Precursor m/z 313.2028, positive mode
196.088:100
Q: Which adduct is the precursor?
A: [M+H]+
Q: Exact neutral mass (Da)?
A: 312.1950
Q: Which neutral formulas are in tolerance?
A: C18H24N4O (+1.6 ppm), C15H25FN4O2 (-2.0 ppm), C17H28O5 (+5.9 ppm), C15H28N4OS (-9.2 ppm), C11H29N4O4P (+9.2 ppm); 20 CHNOPSFCl formulas within 10 ppm
Q: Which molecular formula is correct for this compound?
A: C18H24N4O
Q: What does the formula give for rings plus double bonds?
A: 9
Q: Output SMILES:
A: Cn1cc(CNCC(O)C(C)(C)C)c(-c2ccc(C#N)cc2)n1
Q: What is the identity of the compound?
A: 4-(4-{[(2-hydroxy-3,3-dimethylbutyl)amino]methyl}-1-methyl-1H-pyrazol-3-yl)benzonitrile
Q: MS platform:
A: Bruker timsTOF Pro 2
Q: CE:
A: 20 eV
Q: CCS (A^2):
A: 182.0
